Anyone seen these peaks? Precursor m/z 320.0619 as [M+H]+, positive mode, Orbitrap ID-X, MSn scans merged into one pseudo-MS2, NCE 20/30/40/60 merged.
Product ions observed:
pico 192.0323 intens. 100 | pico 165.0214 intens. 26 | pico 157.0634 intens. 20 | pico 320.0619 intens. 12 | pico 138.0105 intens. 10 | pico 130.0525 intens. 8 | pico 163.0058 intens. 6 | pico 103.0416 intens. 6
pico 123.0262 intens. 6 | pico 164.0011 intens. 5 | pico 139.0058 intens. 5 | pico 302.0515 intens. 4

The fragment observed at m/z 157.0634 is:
C9H7N3+
Give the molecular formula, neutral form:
C15H14ClN3OS
Anyone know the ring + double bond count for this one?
10
Functional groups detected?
alcohol; benzene ring; thiophene; pyrimidine; aryl chloride
Assigned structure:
OC(CCNc1ncnc2ccc(Cl)cc12)c1ccsc1
